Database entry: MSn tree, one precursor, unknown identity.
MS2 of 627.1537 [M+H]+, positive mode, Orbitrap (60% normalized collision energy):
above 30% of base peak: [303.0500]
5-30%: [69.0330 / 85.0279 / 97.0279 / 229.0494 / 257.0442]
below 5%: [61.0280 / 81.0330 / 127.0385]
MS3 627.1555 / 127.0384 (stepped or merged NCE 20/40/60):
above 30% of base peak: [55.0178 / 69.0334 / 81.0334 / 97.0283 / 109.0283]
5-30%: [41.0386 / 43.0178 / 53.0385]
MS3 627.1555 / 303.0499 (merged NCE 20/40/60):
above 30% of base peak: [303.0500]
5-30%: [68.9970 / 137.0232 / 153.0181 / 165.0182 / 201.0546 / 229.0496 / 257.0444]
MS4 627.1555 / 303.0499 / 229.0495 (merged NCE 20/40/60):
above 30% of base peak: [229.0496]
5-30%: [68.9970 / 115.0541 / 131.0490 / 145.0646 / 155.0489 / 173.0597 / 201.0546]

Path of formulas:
C27H31O17+, minus C21H24O14 gives C6H7O3+
C27H31O17+, minus C12H20O10 gives C15H11O7+
- Suggest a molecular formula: C27H30O17
- Report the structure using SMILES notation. O=c1c(OC2OC(COC3OC(CO)C(O)C(O)C3O)C(O)C(O)C2O)c(-c2ccc(O)c(O)c2)oc2cc(O)cc(O)c12
- Name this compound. Quercetin 3-gentiobioside
- Natural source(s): Vicia faba, Vachellia tortilis and others
